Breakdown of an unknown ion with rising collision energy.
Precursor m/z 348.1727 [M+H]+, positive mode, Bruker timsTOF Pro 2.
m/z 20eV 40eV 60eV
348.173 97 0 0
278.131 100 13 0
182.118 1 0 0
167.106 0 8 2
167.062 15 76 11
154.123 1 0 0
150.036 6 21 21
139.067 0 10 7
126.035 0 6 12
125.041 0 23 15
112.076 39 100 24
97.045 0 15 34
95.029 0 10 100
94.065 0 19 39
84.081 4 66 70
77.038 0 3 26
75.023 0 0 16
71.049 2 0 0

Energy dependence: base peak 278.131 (C14H17FN3O2+) at low CE -> 95.029 (C6H4F+) at high CE.
1. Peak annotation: 278.131 C14H17FN3O2+; 167.062 C8H8FN2O+; 125.041 C7H6FO+; 112.076 C6H10NO+; 97.045 C6H6F+; 95.029 C6H4F+; 94.065 C6H8N+; 84.081 C5H10N+
2. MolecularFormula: C18H22FN3O3
3. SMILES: CC(C)C(=O)N1CCC(c2nc(COc3ccc(F)cc3)no2)CC1
